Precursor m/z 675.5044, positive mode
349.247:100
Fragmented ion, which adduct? [2M+Na]+. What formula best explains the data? C18H34N2O3. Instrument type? Bruker timsTOF Pro 2. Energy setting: 60 eV. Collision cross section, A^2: 267.1.
